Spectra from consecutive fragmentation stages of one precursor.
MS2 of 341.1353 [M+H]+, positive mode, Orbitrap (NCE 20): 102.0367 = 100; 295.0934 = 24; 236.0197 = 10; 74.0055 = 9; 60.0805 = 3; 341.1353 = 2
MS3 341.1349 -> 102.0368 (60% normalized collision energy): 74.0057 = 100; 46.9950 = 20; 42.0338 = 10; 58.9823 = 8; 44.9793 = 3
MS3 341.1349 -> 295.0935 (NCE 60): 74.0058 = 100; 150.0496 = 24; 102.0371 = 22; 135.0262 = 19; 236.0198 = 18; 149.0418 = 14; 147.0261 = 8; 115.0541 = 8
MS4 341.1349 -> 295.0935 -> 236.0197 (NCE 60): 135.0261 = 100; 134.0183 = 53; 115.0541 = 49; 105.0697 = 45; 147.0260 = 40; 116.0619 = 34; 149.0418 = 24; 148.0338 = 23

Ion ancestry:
C16H25N2O2S2+ -(C12H17NO2S)-> C4H8NS+
C16H25N2O2S2+ -(C2H6O)-> C14H19N2OS2+ -(C3H9N)-> C11H10NOS2+
- Which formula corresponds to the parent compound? C16H24N2O2S2
- Inferred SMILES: CCOC(=O)c1c(NC(=S)N(C)CC)sc2c1C(C)CCC2
- Name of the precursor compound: ethyl 2-({[ethyl(methyl)amino]carbothioyl}amino)-4-methyl-4,5,6,7-tetrahydro-1-benzothiophene-3-carboxylate
